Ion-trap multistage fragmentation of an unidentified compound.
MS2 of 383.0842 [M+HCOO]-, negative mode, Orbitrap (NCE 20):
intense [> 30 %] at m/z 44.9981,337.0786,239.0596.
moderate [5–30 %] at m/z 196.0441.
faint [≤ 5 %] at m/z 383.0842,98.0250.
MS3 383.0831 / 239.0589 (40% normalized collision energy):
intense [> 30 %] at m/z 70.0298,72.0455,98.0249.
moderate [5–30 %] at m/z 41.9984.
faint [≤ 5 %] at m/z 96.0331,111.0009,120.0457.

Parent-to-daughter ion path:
C17H20ClN2O4S-, minus C6H8O2S gives C11H12ClN2O2-
- Composition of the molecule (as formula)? C16H19ClN2O2S
- Give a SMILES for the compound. CC(O)(CNC(=O)NCc1ccc(Cl)cc1)Cc1ccsc1
